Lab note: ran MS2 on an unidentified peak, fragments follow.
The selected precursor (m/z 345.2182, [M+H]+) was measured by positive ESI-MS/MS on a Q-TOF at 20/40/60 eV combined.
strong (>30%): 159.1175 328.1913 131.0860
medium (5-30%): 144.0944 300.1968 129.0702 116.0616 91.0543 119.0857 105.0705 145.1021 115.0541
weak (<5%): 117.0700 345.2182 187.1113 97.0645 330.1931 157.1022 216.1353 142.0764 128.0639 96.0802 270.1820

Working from [M+H]+: M = 345.2182 - 1.0073 = 344.2109 Da.
27 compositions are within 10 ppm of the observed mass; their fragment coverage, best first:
C20H28N2O3 +2.7 ppm, 98%
C13H25FN8O2 +7.2 ppm, 93%
C14H29N6O2P +5.7 ppm, 92%
C13H28N8OS +0.7 ppm, 91%
Note: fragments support C20H28N2O3 best. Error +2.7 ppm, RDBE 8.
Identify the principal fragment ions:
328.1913 C20H26NO3+, loss of ammonia (H3N)
300.1968 C19H26NO2+, loss of formamide (or NH3 + CO) (CH3NO)
159.1175 C12H15+, loss of C8H14N2O3
144.0944 C11H12+, loss of C9H17N2O3
131.0860 C10H11+, loss of C10H18N2O3
In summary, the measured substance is Cc1cc(C)cc(C2(C(=O)NCC3(C(N)=O)CCOCC3)CCC2)c1, of composition C20H28N2O3.
